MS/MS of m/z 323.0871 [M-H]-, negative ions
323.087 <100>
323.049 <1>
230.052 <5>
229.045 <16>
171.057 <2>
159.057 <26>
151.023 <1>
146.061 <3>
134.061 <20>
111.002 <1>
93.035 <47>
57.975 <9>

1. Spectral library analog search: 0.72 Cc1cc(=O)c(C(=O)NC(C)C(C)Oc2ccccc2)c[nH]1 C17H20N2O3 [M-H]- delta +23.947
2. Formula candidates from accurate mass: C9H16F4N2O6 (-0.2 ppm), C13H19F3N2S2 (+0.6 ppm), C18H16N2O2S (+3.5 ppm); 38 CHNOPSFCl formulas within 5 ppm
3. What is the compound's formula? C18H16N2O2S
4. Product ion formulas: 229.045 C12H9N2OS-, 134.061 C8H8NO-, 93.035 C6H5O-
5. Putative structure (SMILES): C(Oc1ccccc1)c1csc(NC(=O)c2ccc(C)cc2)n1
6. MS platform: Orbitrap ID-X
7. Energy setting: 20% (normalized)
